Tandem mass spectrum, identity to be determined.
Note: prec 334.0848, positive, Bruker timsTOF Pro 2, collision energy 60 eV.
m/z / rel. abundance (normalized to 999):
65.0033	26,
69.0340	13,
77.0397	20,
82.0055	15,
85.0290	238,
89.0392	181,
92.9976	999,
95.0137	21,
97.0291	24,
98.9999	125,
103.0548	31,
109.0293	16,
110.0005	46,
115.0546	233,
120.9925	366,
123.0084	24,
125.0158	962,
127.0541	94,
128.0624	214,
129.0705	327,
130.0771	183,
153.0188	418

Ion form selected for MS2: [M+H]+. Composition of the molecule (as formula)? C17H16ClNO4. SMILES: COC(=O)c1coc(C(=O)N2CC(Cc3ccccc3Cl)C2)c1. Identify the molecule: methyl 5-{3-[(2-chlorophenyl)methyl]azetidine-1-carbonyl}furan-3-carboxylate.
